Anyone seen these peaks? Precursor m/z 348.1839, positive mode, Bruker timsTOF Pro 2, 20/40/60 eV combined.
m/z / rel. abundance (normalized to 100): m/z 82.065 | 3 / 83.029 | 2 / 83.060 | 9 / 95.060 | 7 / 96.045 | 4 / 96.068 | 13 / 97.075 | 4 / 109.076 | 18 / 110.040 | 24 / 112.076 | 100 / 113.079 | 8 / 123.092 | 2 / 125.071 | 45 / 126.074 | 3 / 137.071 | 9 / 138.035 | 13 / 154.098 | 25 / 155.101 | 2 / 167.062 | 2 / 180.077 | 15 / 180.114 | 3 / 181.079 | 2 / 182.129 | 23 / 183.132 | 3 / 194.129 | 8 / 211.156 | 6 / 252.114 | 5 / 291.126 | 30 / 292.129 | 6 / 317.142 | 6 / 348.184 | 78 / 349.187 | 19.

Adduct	[M+H]+
Neutral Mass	347.1758
Candidate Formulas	C12H25F4N5S (-0.2 ppm), C17H22FN5O2 (+2.5 ppm), C17H25N5OS (-3.9 ppm), C9H27ClFN9S (-4.7 ppm), C12H23ClFN9 (+5.0 ppm); 39 CHNOPSFCl formulas within 10 ppm
Formula	C17H22FN5O2
Fragments	291.126 C14H16FN4O2+; 154.098 C7H12N3O+; 125.071 C6H9N2O+; 112.076 C6H10NO+; 110.040 C6H5FN+
Smiles	CN1CCOC(CNC(=O)Cc2ncccc2F)C1c1cncn1C
